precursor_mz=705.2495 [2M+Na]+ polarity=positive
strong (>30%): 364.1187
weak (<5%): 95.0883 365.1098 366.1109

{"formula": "C16H23NO5S", "groups": "carboxylic acid, alcohol, sulfonamide, benzene ring", "smiles": "Cc1ccc(S(=O)(=O)NCCCC2(O)CCC2)c(C)c1C(=O)O", "instrument": "Bruker timsTOF Pro 2", "collision_energy": "20/40/60 eV combined", "ccs": "270.5"}
